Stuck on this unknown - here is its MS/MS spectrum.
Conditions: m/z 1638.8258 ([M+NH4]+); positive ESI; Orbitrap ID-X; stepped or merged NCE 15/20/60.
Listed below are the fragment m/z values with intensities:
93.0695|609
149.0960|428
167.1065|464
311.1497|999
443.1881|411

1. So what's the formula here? C78H124O35
2. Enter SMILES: C=CC(C)(O)CCC=C(C)C(=O)OC1C(O)C(CO)OC(OC(=O)C23CCC(C)(C)CC2C2=CCC4C5(C)CCC(OC6OC(COC7OCC(O)C(O)C7OC7OCC(O)C(O)C7O)C(O)C(O)C6O)C(C)(C)C5CCC4(C)C2(C)CC3)C1OC1OC(C)C(OC2OCC(O)C(OC3OCC(O)C(O)C3O)C2O)C(O)C1O
3. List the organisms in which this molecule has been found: Gleditsia sinensis
